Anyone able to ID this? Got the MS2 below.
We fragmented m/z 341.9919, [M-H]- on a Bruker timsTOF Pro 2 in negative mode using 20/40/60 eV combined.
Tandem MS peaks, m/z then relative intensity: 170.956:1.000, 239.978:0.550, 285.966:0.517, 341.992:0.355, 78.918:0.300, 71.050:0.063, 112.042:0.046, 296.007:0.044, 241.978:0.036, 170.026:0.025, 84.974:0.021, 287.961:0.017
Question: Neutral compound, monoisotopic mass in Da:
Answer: 342.9990
Question: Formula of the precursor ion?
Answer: C12H13BrN3O2S-
Question: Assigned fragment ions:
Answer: 296.007 C11H11BrN3O2-, 285.966 C9H9BrN3OS-, 239.978 C8H7BrN3O-, 170.956 C5H4BrN2-, 112.042 C5H6NO2-, 78.918 Br-, 71.050 C4H7O-
Question: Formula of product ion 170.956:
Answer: C5H4BrN2-
Question: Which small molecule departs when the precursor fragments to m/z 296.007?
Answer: CH2S
Question: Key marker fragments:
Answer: 78.918 = bromide
Question: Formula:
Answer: C12H14BrN3O2S
Question: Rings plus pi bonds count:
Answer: 7
Question: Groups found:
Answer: amide, thioether, pyridine, aryl bromide
Question: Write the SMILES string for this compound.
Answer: CCC(=O)N1CSCC1C(=O)Nc1ccc(Br)cn1
